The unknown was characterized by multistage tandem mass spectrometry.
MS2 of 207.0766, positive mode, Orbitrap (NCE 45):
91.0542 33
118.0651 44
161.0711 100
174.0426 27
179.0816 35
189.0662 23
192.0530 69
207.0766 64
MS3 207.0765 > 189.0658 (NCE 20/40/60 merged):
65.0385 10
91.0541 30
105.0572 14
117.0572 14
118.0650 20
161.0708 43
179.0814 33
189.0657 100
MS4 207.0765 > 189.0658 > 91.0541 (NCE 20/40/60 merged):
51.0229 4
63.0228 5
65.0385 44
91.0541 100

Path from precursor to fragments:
C10H11N2O3+ -(H2O)-> C10H9N2O2+
{"adduct": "[M+H]+", "formula": "C10H10N2O3", "smiles": "O=C(O)c1cccc(N2CCNC2=O)c1"}
